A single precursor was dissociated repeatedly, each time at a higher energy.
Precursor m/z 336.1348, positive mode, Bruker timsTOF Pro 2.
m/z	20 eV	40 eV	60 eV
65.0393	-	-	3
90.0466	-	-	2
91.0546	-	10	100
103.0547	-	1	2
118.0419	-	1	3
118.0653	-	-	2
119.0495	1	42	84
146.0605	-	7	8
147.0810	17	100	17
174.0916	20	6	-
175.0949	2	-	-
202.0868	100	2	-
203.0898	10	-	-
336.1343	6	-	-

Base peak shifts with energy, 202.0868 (C12H12NO2+) first, then 91.0546 (C7H7+) at the top of the ramp.
Ionized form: [M+H]+
Base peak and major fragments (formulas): 202.0868 C12H12NO2+; 174.0916 C11H12NO+; 119.0495 C8H7O+; 91.0546 C7H7+
Assigned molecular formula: C19H17N3O3
Deduced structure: CCOc1ccc(-c2nc(Cn3ccc(C)c(C#N)c3=O)co2)cc1
